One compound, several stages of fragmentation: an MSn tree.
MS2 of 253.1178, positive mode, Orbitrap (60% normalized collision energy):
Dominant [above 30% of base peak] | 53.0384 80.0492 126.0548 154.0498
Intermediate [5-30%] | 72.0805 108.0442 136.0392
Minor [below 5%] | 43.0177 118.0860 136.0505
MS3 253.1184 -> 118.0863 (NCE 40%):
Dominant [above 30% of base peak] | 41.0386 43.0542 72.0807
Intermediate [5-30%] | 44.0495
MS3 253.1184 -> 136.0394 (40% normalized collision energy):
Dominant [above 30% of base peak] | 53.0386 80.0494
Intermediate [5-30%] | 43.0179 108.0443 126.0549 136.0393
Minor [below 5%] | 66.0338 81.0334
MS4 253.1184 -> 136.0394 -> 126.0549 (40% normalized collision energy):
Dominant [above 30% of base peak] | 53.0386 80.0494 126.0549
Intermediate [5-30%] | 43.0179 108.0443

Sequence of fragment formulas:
C12H17N2O4+ -(C7H5NO2)-> C5H12NO2+
C12H17N2O4+ -(C5H11NO2)-> C7H6NO2+
Q: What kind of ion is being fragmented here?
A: [M+H]+
Q: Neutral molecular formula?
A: C12H16N2O4
Q: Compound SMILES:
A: CCCN(CC(=O)O)C(=O)c1ccc(C)[nH]c1=O
